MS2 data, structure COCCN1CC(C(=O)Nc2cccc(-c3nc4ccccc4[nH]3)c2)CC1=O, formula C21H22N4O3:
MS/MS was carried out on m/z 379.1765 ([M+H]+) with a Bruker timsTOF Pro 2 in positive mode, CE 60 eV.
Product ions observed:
strong (>30%): 264.114 [C16H14N3O+] 210.103 [C13H12N3+] 236.083 [C14H10N3O+] 193.077 [C13H9N2+]
medium (5-30%): 222.104 [C14H12N3+] 209.095 304.109 [C18H14N3O2+] 211.093 182.085 [C12H10N2+] 292.109 [C17H14N3O2+] 290.094 [C17H12N3O2+] 110.060 [C6H8NO+] 262.098 [C16H12N3O+] 92.050 [C6H6N+] 220.088 [C14H10N3+] 82.066 [C5H8N+]
